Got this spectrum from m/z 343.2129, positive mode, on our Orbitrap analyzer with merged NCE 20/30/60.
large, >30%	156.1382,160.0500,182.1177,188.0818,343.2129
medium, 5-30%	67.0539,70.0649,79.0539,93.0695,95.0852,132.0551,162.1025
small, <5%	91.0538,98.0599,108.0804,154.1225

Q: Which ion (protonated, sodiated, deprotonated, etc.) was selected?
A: [M+H]+
Q: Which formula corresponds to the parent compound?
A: C19H26N4O2
Q: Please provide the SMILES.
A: CCn1ncc2ccc(NC(=O)N3CCCC3C3CCOCC3)cc21
